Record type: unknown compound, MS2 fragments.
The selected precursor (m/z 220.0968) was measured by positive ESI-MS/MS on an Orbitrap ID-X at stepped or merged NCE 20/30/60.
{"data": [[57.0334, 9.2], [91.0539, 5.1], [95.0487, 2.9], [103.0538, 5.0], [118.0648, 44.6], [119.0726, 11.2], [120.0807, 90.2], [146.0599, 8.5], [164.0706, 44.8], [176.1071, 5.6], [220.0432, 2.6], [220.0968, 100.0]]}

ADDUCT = [M+H]+
NEUTRAL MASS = 219.0895
NEUTRAL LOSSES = CO2 (carbon dioxide) to 176.1071; C3H6O2 (C3H6O2 (methyl acetate or propionic acid)) to 146.0599
DIAGNOSTIC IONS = 91.0539 = benzyl/tropylium
FORMULA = C12H13NO3
SMILES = CCC(=O)N1CCc2cc(C(=O)O)ccc21
